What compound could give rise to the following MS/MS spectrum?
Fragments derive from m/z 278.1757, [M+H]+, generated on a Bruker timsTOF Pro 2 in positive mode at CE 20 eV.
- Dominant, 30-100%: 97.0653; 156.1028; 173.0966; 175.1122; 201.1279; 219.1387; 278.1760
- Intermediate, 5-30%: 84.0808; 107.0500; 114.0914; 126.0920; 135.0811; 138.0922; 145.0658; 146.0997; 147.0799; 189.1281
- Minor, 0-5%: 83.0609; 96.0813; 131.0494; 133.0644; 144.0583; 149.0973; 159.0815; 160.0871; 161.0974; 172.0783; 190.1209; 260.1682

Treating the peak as [M+H]+ leaves a neutral of 278.1757 - 1.0073 = 277.1684 Da.
Filtering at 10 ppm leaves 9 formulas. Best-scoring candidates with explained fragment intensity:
C16H23NO3 +2.3 ppm, 97%
C10H24N5O2P +6.0 ppm, 88%
C9H20FN7O2 +7.8 ppm, 93%
Chosen: C16H23NO3. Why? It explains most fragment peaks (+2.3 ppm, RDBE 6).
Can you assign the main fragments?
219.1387 C14H19O2+, loss of C2H5NO
201.1279 C14H17O+, loss of C2H7NO2
175.1122 C12H15O+, loss of C4H9NO2
173.0966 C12H13O+, loss of C4H11NO2
156.1028 C8H14NO2+, loss of C8H10O
145.0658 C10H9O+, loss of C6H15NO2
135.0811 C9H11O+, loss of C7H13NO2
126.0920 C7H12NO+, loss of C9H12O2
97.0653 C6H9O+, loss of C10H15NO2
Note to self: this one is CCOc1ccc(C2(CNC(C)=O)CCOCC2)cc1, C16H23NO3.
